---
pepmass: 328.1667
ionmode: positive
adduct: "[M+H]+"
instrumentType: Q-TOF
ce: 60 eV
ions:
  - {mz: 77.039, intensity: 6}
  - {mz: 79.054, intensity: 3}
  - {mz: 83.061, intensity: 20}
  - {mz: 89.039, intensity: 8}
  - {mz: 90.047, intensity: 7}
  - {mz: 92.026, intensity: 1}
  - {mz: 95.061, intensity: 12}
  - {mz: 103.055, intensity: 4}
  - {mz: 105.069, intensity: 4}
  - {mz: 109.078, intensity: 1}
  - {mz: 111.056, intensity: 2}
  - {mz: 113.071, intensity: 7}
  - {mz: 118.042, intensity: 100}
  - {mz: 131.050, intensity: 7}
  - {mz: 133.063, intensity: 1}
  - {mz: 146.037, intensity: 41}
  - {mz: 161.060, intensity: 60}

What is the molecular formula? C18H21N3O3. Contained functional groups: methoxy; secondary amine; benzene ring; furan; pyrazole. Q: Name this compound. (2S,3S)-N-[(5-methoxy-1-benzofuran-2-yl)methyl]-2-(1-methyl-1H-pyrazol-5-yl)oxolan-3-amine. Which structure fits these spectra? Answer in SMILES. C(NC1CCOC1c1ccnn1C)c1cc2cc(OC)ccc2o1.
